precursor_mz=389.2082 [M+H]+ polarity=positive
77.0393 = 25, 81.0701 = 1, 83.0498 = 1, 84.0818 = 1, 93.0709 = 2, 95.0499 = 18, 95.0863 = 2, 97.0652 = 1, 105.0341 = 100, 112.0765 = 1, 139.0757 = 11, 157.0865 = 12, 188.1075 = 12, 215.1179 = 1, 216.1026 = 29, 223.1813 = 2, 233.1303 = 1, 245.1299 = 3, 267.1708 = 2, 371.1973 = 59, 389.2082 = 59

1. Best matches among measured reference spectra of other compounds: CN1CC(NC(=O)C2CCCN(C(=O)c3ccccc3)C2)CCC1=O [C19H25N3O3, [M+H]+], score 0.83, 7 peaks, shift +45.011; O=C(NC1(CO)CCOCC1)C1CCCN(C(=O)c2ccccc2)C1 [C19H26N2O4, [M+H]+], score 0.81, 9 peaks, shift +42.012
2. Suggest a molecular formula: C21H28N2O5
3. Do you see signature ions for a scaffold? 105.0341 = benzoyl; 77.0393 = phenyl
4. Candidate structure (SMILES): O=C(NCC(C(=O)O)C1CCOCC1)C1CCCN(C(=O)c2ccccc2)C1
5. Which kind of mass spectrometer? Bruker timsTOF Pro 2
6. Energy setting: 20/40/60 eV combined
7. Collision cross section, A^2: 188.5
